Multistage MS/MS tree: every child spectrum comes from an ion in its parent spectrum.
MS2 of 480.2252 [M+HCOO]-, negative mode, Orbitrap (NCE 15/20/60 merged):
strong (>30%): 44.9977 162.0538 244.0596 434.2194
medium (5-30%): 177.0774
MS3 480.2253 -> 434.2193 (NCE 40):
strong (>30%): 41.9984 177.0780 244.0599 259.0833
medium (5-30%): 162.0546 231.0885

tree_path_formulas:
C25H30N5O5- -(CH2O2)-> C24H28N5O3-
Molecular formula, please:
C24H29N5O3
Best-matching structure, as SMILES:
Cn1c(=O)n(C)c2nc(NC(=O)CCC(=O)N3CCC(C)(c4ccccc4)CC3)ccc21
